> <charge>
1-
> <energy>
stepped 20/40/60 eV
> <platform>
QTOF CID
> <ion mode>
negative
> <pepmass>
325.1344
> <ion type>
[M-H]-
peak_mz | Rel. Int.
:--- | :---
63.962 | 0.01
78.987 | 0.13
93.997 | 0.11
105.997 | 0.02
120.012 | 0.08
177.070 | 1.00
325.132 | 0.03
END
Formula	C14H22N4O3S
Smiles	CC(NC(=O)N1CCCN(S(C)(=O)=O)CC1)c1cccnc1
